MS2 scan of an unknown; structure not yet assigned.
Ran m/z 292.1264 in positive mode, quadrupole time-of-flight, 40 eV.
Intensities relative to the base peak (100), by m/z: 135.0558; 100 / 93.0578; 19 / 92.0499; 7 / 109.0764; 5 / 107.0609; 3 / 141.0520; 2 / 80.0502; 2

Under [M+H]+, neutral M equals 292.1264 - 1.0073 = 291.1191 Da.
Filtering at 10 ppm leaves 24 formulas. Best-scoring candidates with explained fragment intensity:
C10H13N9O2 -0.3 ppm, 100%
C12H16F3N3O2 -1.2 ppm, 100%
C15H15F2N3O +2.8 ppm, 100%
C8H12F3N9 +8.1 ppm, 100%
C14H17N3O4 -9.6 ppm, 100%
Candidates C15H15F2N3O and C10H13N9O2 explain the spectrum equally; C15H15F2N3O is correct (+2.8 ppm, RDBE 9).
Product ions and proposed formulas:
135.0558 C7H7N2O+, loss of C8H9F2N
109.0764 C6H9N2+, loss of C9H7F2NO
93.0578 C6H7N+, loss of C9H9F2N2O
92.0499 C6H6N+, loss of C9H10F2N2O
Structure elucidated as O=C(NCCc1cccc(F)c1F)NCc1cccnc1; its formula is C15H15F2N3O.
